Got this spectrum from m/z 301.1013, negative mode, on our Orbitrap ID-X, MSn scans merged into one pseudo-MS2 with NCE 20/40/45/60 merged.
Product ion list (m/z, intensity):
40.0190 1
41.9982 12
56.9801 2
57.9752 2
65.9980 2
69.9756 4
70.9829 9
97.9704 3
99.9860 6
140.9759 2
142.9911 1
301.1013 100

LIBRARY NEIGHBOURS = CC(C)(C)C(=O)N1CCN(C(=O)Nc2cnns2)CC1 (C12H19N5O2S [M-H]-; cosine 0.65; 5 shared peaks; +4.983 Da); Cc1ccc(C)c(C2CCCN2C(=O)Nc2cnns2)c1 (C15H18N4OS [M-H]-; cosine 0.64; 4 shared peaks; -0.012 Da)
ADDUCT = [M-H]-
CANDIDATE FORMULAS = C15H20ClFO3 (+0.3 ppm), C14H20FO4P (+0.8 ppm), C16H18N2O2S (-1.1 ppm), C11H21F2O5P (-2.9 ppm); 25 CHNOPSFCl formulas within 5 ppm
FORMULA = C16H18N2O2S
FRAGMENTS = 99.9860 C3H2NOS-; 70.9829 C2HNS-; 69.9756 C2NS-; 41.9982 CNO-
DIAGNOSTIC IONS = 41.9982 = cyanate
RDBE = 9
GROUPS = amide, benzene ring, pyrrolidine, thiazole
SMILES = O=c1[nH]c(C(=O)N2CCCC2c2cccc(C)c2C)cs1
